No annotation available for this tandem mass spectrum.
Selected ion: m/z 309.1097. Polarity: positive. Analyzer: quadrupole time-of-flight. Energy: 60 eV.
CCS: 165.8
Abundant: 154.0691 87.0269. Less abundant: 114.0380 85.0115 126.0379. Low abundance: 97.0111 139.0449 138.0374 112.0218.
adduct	[M+H]+
formula	C15H20N2OS2
smiles	N(C(=O)CCc1ccsc1)C(C)(C)c1nc(C)c(C)s1
